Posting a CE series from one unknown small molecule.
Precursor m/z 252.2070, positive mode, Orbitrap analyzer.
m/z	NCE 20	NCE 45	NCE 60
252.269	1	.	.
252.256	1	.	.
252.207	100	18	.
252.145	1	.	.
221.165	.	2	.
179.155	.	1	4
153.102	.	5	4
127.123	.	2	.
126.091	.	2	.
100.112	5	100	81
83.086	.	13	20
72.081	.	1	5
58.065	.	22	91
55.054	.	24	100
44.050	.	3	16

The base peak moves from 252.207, C14H26N3O+, at the lowest energy to 55.054, C4H7+, at the highest.
Note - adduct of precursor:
[M+H-H2O]+
Peak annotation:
100.112 C6H14N+; 83.086 C6H11+; 58.065 C3H8N+; 55.054 C4H7+; 44.050 C2H6N+
Formula:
C14H27N3O2
SMILES:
CCC(N)(CC)CNC(=O)C12CNCC1CCOC2
